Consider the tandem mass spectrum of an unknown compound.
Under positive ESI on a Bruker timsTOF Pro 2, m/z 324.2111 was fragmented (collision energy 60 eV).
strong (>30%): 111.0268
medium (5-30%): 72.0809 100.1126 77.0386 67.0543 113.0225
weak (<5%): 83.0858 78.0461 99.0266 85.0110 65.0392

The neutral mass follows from [M+H]+ as 324.2111 - 1.0073 = 323.2038 Da.
Searched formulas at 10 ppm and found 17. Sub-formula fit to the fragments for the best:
C17H29N3OS +2.1 ppm, 97%
C14H27F2N3O3 +5.5 ppm, 90%
C10H26FN9S +6.9 ppm, 90%
Given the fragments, C17H29N3OS is the most plausible formula (+2.1 ppm; RDBE 5).
The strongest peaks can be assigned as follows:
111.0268 C6H7S+, loss of C11H23N3O
100.1126 C6H14N+, loss of C11H16N2OS
83.0858 C6H11+, loss of C11H19N3OS
78.0461 C6H6+, loss of C11H24N3OS
72.0809 C4H10N+, loss of C13H20N2OS
67.0543 C5H7+, loss of C12H23N3OS
Putative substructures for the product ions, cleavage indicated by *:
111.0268 *CCc1cccs1
100.1126 *N1CCCC(C)C1
83.0858 *CCCC(C)C*
72.0809 *NCC(*)(C)C
Output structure N1(C(C)(C)CNC(=O)NCCc2cccs2)CCCC(C)C1, formula C17H29N3OS.
A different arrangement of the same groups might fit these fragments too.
